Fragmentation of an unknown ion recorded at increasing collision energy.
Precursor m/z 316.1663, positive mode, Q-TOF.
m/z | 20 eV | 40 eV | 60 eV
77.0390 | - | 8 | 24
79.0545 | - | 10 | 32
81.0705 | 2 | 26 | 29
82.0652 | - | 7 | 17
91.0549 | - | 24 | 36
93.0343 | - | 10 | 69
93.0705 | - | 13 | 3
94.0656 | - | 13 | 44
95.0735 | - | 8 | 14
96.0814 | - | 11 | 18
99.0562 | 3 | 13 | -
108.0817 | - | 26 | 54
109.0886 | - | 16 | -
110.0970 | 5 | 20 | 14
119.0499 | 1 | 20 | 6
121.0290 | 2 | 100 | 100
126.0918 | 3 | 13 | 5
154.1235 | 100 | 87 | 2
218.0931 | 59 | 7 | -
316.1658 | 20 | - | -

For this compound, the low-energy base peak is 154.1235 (C9H16NO+) and the high-energy base peak is 121.0290 (C7H5O2+).
Q: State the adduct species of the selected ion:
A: [M+H-NH3]+
Q: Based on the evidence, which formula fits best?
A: C17H24N4O3
Q: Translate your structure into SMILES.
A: C1CC(N2CCCC2C(N)=O)CCN1C(=O)c1cc(C)nc(O)c1
Q: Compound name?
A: 1-[1-(2-hydroxy-6-methylpyridine-4-carbonyl)piperidin-4-yl]pyrrolidine-2-carboxamide
